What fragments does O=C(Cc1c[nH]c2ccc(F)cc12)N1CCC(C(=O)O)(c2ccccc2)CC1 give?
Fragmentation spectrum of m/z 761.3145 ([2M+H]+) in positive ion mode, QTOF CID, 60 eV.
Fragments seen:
{"mz_values": [143.085, 160.113, 175.076, 188.105, 204.102, 206.118, 335.156, 381.161], "intensity_values": [3, 33, 3, 7, 3, 96, 36, 100], "ann": ["C11H11+", "", "", "C12H14NO+", "C12H14NO2+", "C12H16NO2+", "C21H20FN2O+", "C22H22FN2O3+"]}
Ion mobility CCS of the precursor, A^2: 269.2
